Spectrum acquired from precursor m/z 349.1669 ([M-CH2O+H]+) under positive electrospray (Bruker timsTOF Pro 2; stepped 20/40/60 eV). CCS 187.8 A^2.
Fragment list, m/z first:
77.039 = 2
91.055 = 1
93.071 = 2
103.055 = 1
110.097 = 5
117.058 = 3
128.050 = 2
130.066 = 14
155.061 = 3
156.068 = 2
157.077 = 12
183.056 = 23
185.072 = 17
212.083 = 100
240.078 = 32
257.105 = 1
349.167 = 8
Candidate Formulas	C16H31ClF3O2P (-0.1 ppm), C21H22N4O3 (+2.6 ppm), C19H24F2N4S (+3.2 ppm), C11H23ClF4N8 (+8.3 ppm), C13H21F3N8O2 (-10.0 ppm); 85 CHNOPSFCl formulas within 10 ppm
Formula	C21H22N4O3
Groups	amide; methoxy; benzene ring; pyridine; piperidine
Smiles	COC(C(=O)N1CCC(c2nc(-c3ccccn3)no2)CC1)c1ccccc1
Name	(2R)-2-methoxy-2-phenyl-1-{4-[3-(pyridin-2-yl)-1,2,4-oxadiazol-5-yl]piperidin-1-yl}ethan-1-one
